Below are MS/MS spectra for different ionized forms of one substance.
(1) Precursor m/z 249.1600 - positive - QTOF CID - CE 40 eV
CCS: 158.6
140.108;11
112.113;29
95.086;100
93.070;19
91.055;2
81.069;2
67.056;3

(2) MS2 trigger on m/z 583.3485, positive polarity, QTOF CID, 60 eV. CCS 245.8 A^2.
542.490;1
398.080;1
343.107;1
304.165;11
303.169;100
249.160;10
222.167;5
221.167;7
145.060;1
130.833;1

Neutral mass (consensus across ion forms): 280.1789 from 249.1600 as [M+H-CH3OH]+; 280.1796 from 583.3485 as [2M+Na]+
What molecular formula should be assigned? C15H24N2O3
Product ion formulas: from the [M+H-CH3OH]+ precursor, 140.108 C8H14NO+, 112.113 C7H14N+, 95.086 C7H11+, 93.070 C7H9+
Elucidated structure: COC(=O)C1(CNC(=O)NC2CC=CC2)CCCCC1
What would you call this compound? methyl 1-({[(cyclopent-3-en-1-yl)carbamoyl]amino}methyl)cyclohexane-1-carboxylate
